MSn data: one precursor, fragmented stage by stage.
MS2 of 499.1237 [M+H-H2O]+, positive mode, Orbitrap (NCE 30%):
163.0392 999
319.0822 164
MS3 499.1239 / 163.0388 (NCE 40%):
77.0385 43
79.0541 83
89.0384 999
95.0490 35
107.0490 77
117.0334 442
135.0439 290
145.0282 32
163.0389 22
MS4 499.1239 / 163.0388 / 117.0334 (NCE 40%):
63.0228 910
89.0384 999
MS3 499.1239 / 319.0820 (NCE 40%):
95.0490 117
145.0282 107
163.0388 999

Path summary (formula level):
C25H23O11+, minus C16H16O8 gives C9H7O3+, minus CH2O2 gives C8H5O+
C25H23O11+, minus C9H8O4 gives C16H15O7+
FORMULA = C25H24O12
CLASS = Alcohols and polyols
NP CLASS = Shikimates and Phenylpropanoids > Phenylpropanoids (C6-C3)
SMILES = O=C(C=Cc1ccc(O)c(O)c1)OC1CC(O)(C(=O)O)CC(OC(=O)C=Cc2ccc(O)c(O)c2)C1O
NAME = Dicaffeoylquinic acid
